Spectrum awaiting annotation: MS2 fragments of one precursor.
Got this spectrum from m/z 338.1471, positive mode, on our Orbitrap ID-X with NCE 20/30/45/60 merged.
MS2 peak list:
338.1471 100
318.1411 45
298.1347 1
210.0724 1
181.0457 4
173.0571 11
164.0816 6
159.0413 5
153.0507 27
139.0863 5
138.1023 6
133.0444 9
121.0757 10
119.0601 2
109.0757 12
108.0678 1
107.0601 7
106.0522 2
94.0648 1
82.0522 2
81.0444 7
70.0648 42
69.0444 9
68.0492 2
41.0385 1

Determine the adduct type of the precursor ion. [M+H]+
What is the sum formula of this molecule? C17H18F3N3O
Any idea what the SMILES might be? O=C(CCc1ccc(C(F)(F)F)cc1)N1CC(Cn2ccnc2)C1
